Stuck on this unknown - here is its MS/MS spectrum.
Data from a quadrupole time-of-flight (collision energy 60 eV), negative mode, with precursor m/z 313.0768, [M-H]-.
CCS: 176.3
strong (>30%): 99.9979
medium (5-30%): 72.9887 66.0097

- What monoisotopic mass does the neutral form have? 314.0837
- State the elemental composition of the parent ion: C15H13N4O2S-
- Give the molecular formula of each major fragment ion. 99.9979 C2H2N3S-
- Suggest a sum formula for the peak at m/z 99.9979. C2H2N3S-
- From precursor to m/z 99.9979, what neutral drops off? C13H11NO2
- Anyone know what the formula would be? C15H14N4O2S
- Calculate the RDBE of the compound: 11
- What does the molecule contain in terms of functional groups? methoxy, urea, benzene ring
- Please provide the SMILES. COc1ccc2ccccc2c1CNC(=O)Nc1nncs1
